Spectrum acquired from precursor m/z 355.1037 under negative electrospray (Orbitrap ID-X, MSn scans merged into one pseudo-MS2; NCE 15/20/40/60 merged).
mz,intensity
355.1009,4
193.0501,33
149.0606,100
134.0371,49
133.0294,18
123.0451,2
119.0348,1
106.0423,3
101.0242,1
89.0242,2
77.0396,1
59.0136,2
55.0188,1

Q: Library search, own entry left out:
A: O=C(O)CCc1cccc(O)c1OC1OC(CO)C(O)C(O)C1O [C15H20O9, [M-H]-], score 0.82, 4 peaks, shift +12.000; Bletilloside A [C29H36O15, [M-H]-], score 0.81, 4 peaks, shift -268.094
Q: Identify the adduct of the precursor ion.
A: [M-H]-
Q: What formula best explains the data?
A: C16H20O9
Q: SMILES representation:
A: COc1ccc(C=CC(=O)O)c(OC2OC(CO)C(O)C(O)C2O)c1
